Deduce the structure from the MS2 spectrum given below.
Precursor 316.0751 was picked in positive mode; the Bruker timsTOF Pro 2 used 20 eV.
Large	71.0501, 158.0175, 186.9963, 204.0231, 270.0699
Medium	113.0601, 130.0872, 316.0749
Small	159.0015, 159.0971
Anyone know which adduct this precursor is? [M+H]+. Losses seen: CH2O2 (formic acid (or H2O + CO)) to 270.0699. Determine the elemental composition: C14H15ClFNO4. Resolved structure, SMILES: O=C(CC1CCCO1)NC(C(=O)O)c1ccc(Cl)c(F)c1.
